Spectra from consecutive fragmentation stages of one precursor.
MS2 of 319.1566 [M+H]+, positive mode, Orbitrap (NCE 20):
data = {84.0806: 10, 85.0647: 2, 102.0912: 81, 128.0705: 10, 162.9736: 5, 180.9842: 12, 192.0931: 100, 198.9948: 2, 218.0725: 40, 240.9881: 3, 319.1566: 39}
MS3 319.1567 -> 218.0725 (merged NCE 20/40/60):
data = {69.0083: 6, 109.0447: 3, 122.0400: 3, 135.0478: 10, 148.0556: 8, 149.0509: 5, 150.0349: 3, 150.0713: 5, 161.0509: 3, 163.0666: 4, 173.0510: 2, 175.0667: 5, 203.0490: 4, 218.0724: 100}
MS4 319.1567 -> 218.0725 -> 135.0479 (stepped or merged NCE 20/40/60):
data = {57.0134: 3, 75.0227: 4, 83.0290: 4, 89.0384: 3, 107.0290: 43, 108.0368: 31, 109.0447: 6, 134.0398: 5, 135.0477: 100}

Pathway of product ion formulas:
C16H20FN4O2+ -(C5H11NO)-> C11H9FN3O+
formula: C16H19FN4O2
smiles: C1(CO)CCCN1C(=O)Nc1cc(-c2ccc(F)cc2)n(C)n1
